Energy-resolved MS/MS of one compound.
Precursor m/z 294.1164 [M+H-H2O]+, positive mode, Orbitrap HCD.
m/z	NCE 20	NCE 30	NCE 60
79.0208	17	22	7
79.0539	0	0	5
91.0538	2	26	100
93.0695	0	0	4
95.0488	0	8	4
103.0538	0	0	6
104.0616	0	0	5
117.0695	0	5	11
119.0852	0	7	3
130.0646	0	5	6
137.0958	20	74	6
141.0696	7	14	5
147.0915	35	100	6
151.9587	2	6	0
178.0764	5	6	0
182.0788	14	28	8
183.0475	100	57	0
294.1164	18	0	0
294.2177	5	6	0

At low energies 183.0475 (C9H11O2S+) dominates the spectrum; 91.0538 (C7H7+) does so at high energies.
Major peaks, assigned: 183.0475 C9H11O2S+, 117.0695 C9H9+, 91.0538 C7H7+. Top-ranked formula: C15H21NO4S. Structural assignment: CC(C)c1ccc(S(=O)(=O)NC2CCC(C(=O)O)C2)cc1.
